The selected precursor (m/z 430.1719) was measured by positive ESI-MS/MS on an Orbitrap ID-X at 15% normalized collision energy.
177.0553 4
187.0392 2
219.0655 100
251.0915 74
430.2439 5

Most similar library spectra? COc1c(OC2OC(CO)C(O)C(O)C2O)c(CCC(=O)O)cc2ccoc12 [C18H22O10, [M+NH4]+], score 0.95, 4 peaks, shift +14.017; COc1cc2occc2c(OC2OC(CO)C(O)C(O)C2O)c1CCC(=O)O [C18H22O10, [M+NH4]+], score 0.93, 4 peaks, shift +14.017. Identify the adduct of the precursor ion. [M+NH4]+. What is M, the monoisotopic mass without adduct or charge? 412.1369. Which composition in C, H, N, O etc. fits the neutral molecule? C19H24O10. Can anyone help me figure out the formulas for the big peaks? 251.0915 C13H15O5+; 219.0655 C12H11O4+; 177.0553 C10H9O3+. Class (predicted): Carbohydrates and carbohydrate conjugates. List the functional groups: ester, alcohol, methoxy, glycoside, benzene ring, furan. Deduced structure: COC(=O)CCc1cc2ccoc2c(OC)c1OC1OC(CO)C(O)C(O)C1O. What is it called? Cnidioside B methyl ester.
